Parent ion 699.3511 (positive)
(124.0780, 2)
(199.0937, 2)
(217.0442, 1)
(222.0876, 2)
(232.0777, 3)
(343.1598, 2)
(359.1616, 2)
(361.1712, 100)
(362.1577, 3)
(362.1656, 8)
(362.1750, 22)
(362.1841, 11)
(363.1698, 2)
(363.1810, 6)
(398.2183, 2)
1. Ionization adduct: [2M+Na]+
2. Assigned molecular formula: C15H25F3N2O3
3. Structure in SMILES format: CC1(NC(=O)NCC2CCCCC2OCC(F)(F)F)CCOC1
4. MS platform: Bruker timsTOF Pro 2
5. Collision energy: 60 eV
6. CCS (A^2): 260.9
